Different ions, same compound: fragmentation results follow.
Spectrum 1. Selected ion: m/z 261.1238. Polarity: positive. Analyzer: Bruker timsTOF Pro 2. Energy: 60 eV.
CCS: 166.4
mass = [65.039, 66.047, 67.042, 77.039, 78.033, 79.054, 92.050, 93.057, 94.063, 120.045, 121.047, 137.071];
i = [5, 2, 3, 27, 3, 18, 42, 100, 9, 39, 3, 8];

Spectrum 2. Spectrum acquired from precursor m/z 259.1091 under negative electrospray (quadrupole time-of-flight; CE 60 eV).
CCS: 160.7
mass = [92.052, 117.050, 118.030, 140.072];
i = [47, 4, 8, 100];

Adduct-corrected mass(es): 260.1165 from 261.1238 as [M+H]+, 260.1164 from 259.1091 as [M-H]-.
- State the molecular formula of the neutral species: C14H16N2O3
- Fragmentation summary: from the [M+H]+ precursor, 120.045 C7H6NO+, 93.057 C6H7N+, 92.050 C6H6N+, 79.054 C6H7+, 77.039 C6H5+
- Give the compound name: rac-(1R,2R,4S,5S)-4-[2-(pyridin-3-yl)acetamido]bicyclo[3.1.0]hexane-2-carboxylic acid
- Propose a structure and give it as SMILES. O=C(Cc1cccnc1)NC1CC(C(=O)O)C2CC12
